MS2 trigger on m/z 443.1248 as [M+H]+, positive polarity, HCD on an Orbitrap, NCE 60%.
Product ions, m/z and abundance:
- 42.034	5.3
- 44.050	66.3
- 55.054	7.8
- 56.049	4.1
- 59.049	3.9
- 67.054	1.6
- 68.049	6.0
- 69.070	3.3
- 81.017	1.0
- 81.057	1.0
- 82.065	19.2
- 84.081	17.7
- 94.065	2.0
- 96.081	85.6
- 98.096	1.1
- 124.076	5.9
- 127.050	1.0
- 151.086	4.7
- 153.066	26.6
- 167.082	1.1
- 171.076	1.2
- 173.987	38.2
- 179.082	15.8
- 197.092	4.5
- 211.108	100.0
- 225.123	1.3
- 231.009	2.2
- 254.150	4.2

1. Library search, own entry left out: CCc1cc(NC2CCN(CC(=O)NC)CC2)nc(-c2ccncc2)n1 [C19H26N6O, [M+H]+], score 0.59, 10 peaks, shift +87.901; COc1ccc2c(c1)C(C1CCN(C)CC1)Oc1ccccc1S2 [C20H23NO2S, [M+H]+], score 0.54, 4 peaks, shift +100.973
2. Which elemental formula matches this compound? C19H24Cl2N4O4
3. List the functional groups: amide; imide; methoxy; tertiary amine; urea; benzene ring; piperidine
4. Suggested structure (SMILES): COCCN1C(=O)CN(C2CCN(CC(=O)Nc3ccc(Cl)c(Cl)c3)CC2)C1=O
